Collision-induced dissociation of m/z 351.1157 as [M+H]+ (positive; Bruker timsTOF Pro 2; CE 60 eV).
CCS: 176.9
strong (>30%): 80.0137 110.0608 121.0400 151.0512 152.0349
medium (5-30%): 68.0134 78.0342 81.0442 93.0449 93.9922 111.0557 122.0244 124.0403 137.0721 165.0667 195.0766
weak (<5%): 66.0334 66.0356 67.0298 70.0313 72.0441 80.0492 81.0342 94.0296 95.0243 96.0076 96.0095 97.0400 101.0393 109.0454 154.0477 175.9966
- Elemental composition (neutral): C17H16F2N2O4
- Structure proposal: Fc1cc(F)cc(C2COCCN2C(=O)c2noc3c2COCC3)c1
